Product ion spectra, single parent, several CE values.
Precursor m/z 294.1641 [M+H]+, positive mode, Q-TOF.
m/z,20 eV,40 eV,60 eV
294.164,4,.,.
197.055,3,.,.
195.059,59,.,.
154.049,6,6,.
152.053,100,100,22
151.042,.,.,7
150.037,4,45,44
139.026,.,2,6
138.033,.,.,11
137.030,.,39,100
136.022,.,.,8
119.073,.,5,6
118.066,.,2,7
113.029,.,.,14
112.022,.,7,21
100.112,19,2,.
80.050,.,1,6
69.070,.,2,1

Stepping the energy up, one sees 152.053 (C8H10NS+) lose its lead to 137.030 (C7H7NS+).
1. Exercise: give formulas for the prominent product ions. 195.059 C9H11N2OS+, 152.053 C8H10NS+, 150.037 C8H8NS+, 137.030 C7H7NS+, 113.029 C5H7NS+, 112.022 C5H6NS+, 100.112 C6H14N+
2. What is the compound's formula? C15H23N3OS
3. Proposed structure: Cc1csc(C(NC(=O)N(C)CC2CCC2)C2CC2)n1
